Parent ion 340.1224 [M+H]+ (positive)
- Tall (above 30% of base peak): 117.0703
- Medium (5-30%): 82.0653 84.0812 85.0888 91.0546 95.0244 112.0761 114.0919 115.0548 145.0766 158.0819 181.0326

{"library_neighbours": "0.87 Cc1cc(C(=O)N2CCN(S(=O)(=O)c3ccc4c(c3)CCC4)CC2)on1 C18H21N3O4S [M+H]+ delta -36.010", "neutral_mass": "339.1140", "candidate_formulas": "C12H20F2N3O4P (-2.4 ppm), C16H21NO5S (+3.2 ppm), C10H19F5N3O2P (+4.8 ppm), C14H15F6N3 (-5.6 ppm), C13H25NO5S2 (-6.8 ppm); 62 CHNOPSFCl formulas within 10 ppm", "formula": "C16H21NO5S", "name": "2-[1-(2,3-dihydro-1H-indene-5-sulfonyl)piperidin-4-yl]-2-hydroxyacetic acid", "smiles": "O=C(O)C(O)C1CCN(S(=O)(=O)c2ccc3c(c2)CCC3)CC1", "instrument": "Bruker timsTOF Pro 2", "collision_energy": "40 eV", "ccs": "176.2"}
